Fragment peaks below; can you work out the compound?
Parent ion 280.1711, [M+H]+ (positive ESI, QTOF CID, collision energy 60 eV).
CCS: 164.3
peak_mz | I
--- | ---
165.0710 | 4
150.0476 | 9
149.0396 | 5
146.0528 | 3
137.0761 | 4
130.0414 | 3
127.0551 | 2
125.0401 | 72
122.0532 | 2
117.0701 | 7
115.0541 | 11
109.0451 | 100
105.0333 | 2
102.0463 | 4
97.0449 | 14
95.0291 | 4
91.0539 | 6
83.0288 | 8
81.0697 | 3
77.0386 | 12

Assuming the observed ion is [M+H]+, M is 280.1711 - 1.0073 = 279.1638 Da.
For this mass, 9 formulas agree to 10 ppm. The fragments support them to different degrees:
C9H22FN7S -1.1 ppm, 38%
C16H22FNO2 +1.3 ppm, 100%
C19H21NO +5.4 ppm, 50%
C9H19F2N7O +6.8 ppm, 19%
C11H25N3O3S +7.7 ppm, 56%
Anyone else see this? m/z 122.0532 fits C8H7F+ from C16H22FNO2 but nothing from C11H25N3O3S.
Final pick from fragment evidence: C16H22FNO2, at +1.3 ppm, RDBE 6.
Breaking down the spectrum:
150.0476 C9H7FO+, loss of C7H16NO
125.0401 C7H6FO+, loss of C9H17NO
117.0701 C9H9+, loss of C7H14FNO2
115.0541 C9H7+, loss of C7H16FNO2
109.0451 C7H6F+, loss of C9H17NO2; fluorobenzyl
97.0449 C6H6F+, loss of C10H17NO2
91.0539 C7H7+, loss of C9H16FNO2; benzyl/tropylium
83.0288 C5H4F+, loss of C11H19NO2
77.0386 C6H5+, loss of C10H18FNO2; phenyl
Substructures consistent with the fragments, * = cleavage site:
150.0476 *CCCOc1cc(F)ccc1*
125.0401 *COc1cc(F)ccc1*
97.0449 *c1ccc(F)cc1*
Output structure OC1CCCC1CNC1CCCOc2cc(F)ccc21, formula C16H22FNO2.
Stereochemistry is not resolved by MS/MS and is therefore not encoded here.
